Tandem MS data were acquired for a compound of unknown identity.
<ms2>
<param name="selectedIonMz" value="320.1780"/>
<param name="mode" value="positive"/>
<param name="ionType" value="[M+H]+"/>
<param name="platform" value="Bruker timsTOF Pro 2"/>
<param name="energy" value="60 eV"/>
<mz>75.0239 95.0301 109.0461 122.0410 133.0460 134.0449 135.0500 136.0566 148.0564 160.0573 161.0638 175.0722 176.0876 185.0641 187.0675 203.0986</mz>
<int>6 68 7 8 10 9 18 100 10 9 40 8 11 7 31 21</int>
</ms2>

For [M+H]+ the neutral molecule weighs 320.1780 - 1.0073 = 319.1707.
Only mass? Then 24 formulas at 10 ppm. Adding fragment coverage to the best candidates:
C17H22FN3O2 +3.5 ppm, 95%
C10H19F2N9O +8.3 ppm, 87%
C22H22FN -9.1 ppm, 81%
C17H22FN3O2 explains the most fragment signal, so it is taken as the formula (+3.5 ppm, 8 rings plus double bonds).
Product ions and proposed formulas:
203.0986 C12H12FN2+, loss of C5H11NO2
187.0675 C11H8FN2+, loss of C6H15NO2
185.0641 C12H8FN+, loss of C5H15N2O2
160.0573 C10H7FN+, loss of C7H16N2O2
109.0461 C7H6F+, loss of C10H17N3O2; fluorobenzyl
95.0301 C6H4F+, loss of C11H19N3O2
Proposed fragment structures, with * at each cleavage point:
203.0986 *C(C)c1cnn(-c2ccc(F)cc2)c1C
95.0301 *c1ccc(F)cc1
Pretty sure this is N-{1-[1-(4-fluorophenyl)-5-methyl-1H-pyrazol-4-yl]ethyl}-2-(propan-2-yloxy)acetamide, C17H22FN3O2, SMILES c1(F)ccc(-n2ncc(C(C)NC(=O)COC(C)C)c2C)cc1.
